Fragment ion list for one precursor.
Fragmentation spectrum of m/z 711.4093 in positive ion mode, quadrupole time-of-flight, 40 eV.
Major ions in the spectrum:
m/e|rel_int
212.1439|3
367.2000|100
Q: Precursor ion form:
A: [2M+Na]+
Q: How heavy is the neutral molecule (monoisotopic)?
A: 344.2100
Q: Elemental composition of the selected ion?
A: C40H56N4NaO6+
Q: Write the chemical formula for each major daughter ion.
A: 367.2000 C20H28N2NaO3+
Q: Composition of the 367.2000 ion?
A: C20H28N2NaO3+
Q: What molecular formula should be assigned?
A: C20H28N2O3
Q: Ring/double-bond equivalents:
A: 8
Q: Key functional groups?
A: carboxylic acid; amide; tertiary amine; benzene ring; pyrrolidine
Q: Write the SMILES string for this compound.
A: O=C(CN1CCCC1C(=O)O)NCC1(c2ccccc2)CCCCC1
Q: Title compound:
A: (2R)-1-({[(1-phenylcyclohexyl)methyl]carbamoyl}methyl)pyrrolidine-2-carboxylic acid
